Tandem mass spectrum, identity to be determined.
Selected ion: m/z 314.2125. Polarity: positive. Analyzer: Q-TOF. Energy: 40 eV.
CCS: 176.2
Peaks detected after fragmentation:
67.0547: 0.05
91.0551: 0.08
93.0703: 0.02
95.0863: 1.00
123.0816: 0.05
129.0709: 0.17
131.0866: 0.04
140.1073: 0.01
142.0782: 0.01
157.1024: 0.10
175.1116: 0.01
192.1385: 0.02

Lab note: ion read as [M+H]+, so M = 314.2125 - 1.0073 = 313.2052 Da.
The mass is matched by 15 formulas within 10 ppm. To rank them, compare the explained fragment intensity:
C20H27NO2 +3.3 ppm, 97%
C13H24FN7O +8.3 ppm, 81%
C13H27N7S +1.1 ppm, 78%
C15H25F2N5 -8.2 ppm, 78%
C17H28FNO3 -0.3 ppm, 77%
Best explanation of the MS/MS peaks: C20H27NO2 (+3.3 ppm, RDBE 8).
Assign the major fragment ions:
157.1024 C12H13+, loss of C8H15NO2
131.0866 C10H11+, loss of C10H17NO2
129.0709 C10H9+, loss of C10H19NO2
123.0816 C8H11O+, loss of C12H17NO
95.0863 C7H11+, loss of C13H17NO2
91.0551 C7H7+, loss of C13H21NO2
67.0547 C5H7+, loss of C15H21NO2
Product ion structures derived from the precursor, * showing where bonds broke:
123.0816 *C(=O)C1CC2CCC1C2
95.0863 *C1CC2CCC1C2
67.0547 *C1CCC(*)C1
Spectrum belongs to N-[(4-phenyloxan-4-yl)methyl]bicyclo[2.2.1]heptane-2-carboxamide (C20H27NO2); structure given as O=C(NCC1(c2ccccc2)CCOCC1)C1CC2CCC1C2.
